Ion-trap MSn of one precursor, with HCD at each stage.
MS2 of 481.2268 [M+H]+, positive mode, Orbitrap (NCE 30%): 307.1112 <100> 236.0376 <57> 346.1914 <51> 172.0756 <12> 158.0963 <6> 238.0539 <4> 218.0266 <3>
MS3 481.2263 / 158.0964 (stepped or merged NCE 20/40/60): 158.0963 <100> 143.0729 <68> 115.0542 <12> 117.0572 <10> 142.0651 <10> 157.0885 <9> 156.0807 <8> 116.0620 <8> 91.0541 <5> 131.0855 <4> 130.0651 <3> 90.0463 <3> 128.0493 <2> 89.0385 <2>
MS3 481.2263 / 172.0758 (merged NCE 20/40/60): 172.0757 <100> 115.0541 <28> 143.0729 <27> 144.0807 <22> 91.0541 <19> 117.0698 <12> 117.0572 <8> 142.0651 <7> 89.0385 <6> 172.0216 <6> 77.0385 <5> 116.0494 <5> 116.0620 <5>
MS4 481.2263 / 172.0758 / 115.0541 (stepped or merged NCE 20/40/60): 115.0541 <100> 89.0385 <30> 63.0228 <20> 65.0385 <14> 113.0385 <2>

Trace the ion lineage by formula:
C26H33N4O3S+, minus C15H21N3O3S gives C11H12N+
C26H33N4O3S+, minus C15H23N3O2S gives C11H10NO+, minus C2H3NO gives C9H7+
Formula: C26H32N4O3S
Smiles: Cc1ccc2[nH]cc(CCNC(=O)c3ccc(N4CCCC4)c(S(=O)(=O)N4CCCC4)c3)c2c1
Name: N-[2-(5-METHYL-1H-INDOL-3-YL)ETHYL]-4-(PYRROLIDIN-1-YL)-3-(PYRROLIDINE-1-SULFONYL)BENZAMIDE
